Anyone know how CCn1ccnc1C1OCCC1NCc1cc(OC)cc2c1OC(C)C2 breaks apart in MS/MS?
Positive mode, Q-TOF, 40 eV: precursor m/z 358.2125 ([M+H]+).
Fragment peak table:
177.0916 1.00 C11H13O2+, 149.0966 0.52 C10H13O+, 119.0857 0.18 C9H11+, 117.0701 0.08 C9H9+, 162.0680 0.08 C8H8N3O+, 121.0648 0.06 C8H9O+, 91.0543 0.06 C7H7+, 134.0730 0.06 C7H8N3+, 159.0805 0.05 C11H11O+, 144.0575 0.03 C8H6N3+, 149.0598 0.03 C9H9O2+, 145.0645 0.02 C10H9O+
CCS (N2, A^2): 184.2
